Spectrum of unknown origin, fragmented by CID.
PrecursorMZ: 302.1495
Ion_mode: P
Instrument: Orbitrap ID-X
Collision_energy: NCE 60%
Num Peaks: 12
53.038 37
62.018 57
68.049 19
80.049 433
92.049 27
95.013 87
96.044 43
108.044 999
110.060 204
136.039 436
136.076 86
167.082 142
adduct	[M+H]+
formula	C16H19N3O3
name	N-[(2-ETHOXYPYRIDIN-3-YL)METHYL]-6-METHOXY-N-METHYLPYRIDINE-3-CARBOXAMIDE
smiles	CCOc1ncccc1CN(C)C(=O)c1ccc(OC)nc1
